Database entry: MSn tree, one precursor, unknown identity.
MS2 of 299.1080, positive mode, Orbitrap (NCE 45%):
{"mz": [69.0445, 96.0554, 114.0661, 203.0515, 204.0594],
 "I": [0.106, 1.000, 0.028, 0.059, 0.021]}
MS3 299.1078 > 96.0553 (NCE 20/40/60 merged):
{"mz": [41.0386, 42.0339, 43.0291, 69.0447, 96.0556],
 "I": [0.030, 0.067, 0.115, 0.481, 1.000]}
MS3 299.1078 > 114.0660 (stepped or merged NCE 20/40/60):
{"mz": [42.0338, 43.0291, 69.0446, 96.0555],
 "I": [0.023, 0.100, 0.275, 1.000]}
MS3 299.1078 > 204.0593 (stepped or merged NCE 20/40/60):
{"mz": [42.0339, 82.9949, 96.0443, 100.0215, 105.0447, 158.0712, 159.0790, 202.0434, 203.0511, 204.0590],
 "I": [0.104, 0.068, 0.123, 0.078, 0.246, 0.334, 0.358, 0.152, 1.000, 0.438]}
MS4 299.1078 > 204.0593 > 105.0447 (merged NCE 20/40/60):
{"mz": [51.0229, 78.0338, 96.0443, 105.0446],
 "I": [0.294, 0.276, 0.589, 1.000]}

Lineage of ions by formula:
C14H15N6S+ -(C10H9N3S)-> C4H6N3+
C14H15N6S+ -(C4H5N3)-> C10H10N3S+
- Adduct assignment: [M+H]+
- Formula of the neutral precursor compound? C14H14N6S
- SMILES: Cc1cc(SCc2cnn(C)n2)nc(-c2ccccn2)n1
